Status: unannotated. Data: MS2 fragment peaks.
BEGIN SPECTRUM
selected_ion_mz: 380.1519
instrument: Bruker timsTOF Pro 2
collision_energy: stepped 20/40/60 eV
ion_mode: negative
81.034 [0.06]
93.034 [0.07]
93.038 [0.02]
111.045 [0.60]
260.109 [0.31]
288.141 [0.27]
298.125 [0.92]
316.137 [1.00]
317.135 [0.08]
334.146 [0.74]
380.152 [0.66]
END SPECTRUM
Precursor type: [M+HCOO]-. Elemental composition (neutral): C18H22FNO4. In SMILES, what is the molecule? c1(F)cccc(C2CCC(NC(=O)C3=CC(O)C(O)C(O)C3)C2)c1.
